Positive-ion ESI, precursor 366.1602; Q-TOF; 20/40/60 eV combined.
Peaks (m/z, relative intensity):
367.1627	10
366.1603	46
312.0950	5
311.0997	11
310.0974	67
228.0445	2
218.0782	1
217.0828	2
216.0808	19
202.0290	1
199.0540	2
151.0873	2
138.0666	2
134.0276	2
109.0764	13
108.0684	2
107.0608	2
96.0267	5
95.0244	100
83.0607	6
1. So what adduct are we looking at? [M+H]+
2. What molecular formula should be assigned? C16H23N5O3S
3. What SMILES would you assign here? Cn1cc(C2CS(=O)(=O)CCN2C(=O)c2cnn(C(C)(C)C)c2)cn1
4. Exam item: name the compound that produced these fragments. 4-(1-tert-butyl-1H-pyrazole-4-carbonyl)-3-(1-methyl-1H-pyrazol-4-yl)-1lambda6-thiomorpholine-1,1-dione
